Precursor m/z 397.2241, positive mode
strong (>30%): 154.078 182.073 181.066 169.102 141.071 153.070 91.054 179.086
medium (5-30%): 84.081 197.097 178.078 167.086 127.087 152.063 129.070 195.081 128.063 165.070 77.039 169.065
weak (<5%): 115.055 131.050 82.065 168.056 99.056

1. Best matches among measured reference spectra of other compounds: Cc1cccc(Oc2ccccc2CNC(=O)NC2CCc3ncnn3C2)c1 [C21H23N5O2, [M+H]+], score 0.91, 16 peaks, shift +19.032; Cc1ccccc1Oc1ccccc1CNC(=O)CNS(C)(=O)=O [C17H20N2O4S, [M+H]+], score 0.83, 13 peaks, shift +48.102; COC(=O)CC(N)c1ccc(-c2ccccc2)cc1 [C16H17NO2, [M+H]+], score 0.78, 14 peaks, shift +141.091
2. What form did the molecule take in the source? [M+H]+
3. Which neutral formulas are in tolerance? C15H34ClN6O2P (-0.3 ppm), C22H28N4O3 (+1.7 ppm), C16H29N8O2P (+4.3 ppm), C12H29ClF4N8 (+7.2 ppm), C14H29FN6O6 (+9.0 ppm); 63 CHNOPSFCl formulas within 10 ppm
4. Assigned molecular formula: C22H28N4O3
5. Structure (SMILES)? CNC(=O)NC1CCN(C(=O)NCc2ccc(C)cc2Oc2ccccc2)CC1
6. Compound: N-[(4-methyl-2-phenoxyphenyl)methyl]-4-[(methylcarbamoyl)amino]piperidine-1-carboxamide
7. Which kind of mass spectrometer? Bruker timsTOF Pro 2
8. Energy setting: 60 eV
9. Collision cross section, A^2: 198.8
